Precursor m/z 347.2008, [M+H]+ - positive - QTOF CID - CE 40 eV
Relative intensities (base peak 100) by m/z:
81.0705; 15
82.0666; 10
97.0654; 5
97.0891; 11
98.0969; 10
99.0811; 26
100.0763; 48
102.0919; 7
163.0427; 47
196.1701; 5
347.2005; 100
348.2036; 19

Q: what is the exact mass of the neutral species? 346.1926. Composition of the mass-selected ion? C16H31N2O4S+. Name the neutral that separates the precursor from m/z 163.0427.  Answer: C10H20N2O. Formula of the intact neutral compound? C16H30N2O4S. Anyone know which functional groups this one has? tertiary amine, sulfonamide, piperidine, morpholine. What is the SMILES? O=S(=O)(CCC1CCOC1)N1CCCC(CN2CCOCC2)C1.
